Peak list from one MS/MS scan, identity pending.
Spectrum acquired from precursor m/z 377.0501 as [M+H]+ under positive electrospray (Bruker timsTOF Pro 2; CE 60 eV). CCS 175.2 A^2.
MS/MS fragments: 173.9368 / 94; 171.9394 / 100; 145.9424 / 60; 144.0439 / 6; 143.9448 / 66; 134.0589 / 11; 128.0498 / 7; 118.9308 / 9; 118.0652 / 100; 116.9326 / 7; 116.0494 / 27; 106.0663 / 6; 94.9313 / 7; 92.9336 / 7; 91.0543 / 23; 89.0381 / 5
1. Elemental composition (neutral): C17H17BrN2O3
2. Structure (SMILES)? c1(C(=O)N2CC(C(=O)O)c3ccccc32)cc(Br)cn1C(C)C
